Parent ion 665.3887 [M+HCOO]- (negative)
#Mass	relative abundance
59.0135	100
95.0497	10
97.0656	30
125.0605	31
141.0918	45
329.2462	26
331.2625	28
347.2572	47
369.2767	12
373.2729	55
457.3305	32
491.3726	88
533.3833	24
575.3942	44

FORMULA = C35H56O9
DIAGNOSTIC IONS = 59.0135 = acetate or sugar cross-ring ion
CLASS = Lipids and lipid-like molecules > Prenol lipids > Triterpenoids
SMILES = C1CC2(C)C(C(OC(C)=O)CC3C4(C)CCC(OC(=O)CC(=O)O)C(C)(C)C4CCC32C)C1(O)C(C)(O)CCC(O)C(=C)C
INSTRUMENT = Orbitrap ID-X
COLLISION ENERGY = stepped or merged NCE 15/20/60
